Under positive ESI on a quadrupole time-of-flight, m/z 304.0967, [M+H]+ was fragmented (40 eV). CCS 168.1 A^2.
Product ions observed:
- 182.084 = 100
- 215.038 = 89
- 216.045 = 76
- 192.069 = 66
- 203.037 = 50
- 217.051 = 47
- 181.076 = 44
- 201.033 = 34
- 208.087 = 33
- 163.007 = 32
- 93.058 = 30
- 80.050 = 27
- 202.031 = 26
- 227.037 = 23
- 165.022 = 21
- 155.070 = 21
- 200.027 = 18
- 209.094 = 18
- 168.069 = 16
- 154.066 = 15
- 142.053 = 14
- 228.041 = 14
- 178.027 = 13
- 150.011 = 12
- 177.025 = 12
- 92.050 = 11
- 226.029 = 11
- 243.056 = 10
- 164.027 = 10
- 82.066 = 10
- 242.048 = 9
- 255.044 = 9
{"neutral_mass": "303.0887", "precursor_ion": "C14H15ClN5O+", "fragments": "217.051 C13H5N4+; 216.045 C12H9ClN2+; 215.038 C12H8ClN2+; 203.037 C11H8ClN2+; 182.084 C12H10N2+; 181.076 C12H9N2+; 163.007 C8H4ClN2+; 80.050 C5H6N+", "formula": "C14H14ClN5O", "rdbe": "10", "groups": "methoxy; aniline nitrogen; nitrile; benzene ring; pyrrolidine; aryl chloride", "smiles": "COC1CN(c2cc(Cl)ccc2C#N)CC1c1c[nH]nn1"}
